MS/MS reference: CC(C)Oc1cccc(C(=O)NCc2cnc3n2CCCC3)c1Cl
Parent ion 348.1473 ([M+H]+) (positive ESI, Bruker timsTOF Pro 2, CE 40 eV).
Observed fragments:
S over 30%: [135.0919 [C8H11N2+]	306.1009 [C15H17ClN3O2+]]
M 5 to 30%: [123.0919 [C7H11N2+]	150.1029 [C8H12N3+]	154.9900 [C7H4ClO2+]	305.0931 [C15H16ClN3O2+]	348.1475 [C18H23ClN3O2+]]
W up to 5%: [134.0841 [C8H10N2+]	270.1243 [C15H16N3O2+]	271.1314 [C15H17N3O2+]]
Ion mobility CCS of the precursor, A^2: 187.9
